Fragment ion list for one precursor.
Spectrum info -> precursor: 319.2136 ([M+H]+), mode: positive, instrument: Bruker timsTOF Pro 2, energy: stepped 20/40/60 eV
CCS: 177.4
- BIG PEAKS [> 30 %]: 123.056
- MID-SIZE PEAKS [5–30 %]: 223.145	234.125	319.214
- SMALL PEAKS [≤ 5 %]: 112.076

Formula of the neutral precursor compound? C17H26N4O2. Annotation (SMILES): Cc1c(C(=O)N2CCC(C(=O)N3CCCCC3)CC2)cnn1C.
